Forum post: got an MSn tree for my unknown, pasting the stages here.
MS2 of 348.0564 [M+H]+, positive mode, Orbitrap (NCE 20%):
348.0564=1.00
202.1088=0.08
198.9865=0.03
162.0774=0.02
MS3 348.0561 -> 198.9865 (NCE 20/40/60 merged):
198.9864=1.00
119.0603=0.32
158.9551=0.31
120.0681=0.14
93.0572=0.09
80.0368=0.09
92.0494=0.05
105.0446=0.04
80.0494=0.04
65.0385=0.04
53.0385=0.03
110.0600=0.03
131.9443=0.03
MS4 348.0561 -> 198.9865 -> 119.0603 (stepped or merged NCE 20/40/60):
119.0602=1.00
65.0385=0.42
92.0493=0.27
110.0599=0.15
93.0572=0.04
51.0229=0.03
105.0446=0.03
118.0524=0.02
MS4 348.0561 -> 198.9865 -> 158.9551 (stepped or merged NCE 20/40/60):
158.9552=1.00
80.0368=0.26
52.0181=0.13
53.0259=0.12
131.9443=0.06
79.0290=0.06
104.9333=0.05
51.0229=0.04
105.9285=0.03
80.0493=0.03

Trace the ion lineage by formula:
C13H15BrN7+ -(C6H7N5)-> C7H8BrN2+ -(BrH)-> C7H7N2+
C13H15BrN7+ -(C6H7N5)-> C7H8BrN2+ -(C3H4)-> C4H4BrN2+
Provide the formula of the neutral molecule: C13H14BrN7
Can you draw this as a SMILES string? c1(N2CC(Cn3cc(Br)cn3)C2)cc(C)nc2ncnn12
